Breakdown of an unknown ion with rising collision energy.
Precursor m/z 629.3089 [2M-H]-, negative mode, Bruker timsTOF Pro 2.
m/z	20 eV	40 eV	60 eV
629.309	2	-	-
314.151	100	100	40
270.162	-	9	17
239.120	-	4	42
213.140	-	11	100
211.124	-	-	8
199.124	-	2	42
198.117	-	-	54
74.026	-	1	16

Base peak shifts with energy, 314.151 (C17H20N3O3-) first, then 213.140 (C14H17N2-) at the top of the ramp.
Give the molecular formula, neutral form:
C17H21N3O3
Proposed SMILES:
O=C(O)CNC(=O)Cn1c(C2CCCCC2)nc2ccccc21
Identity:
2-[2-(2-cyclohexyl-1H-1,3-benzodiazol-1-yl)acetamido]acetic acid
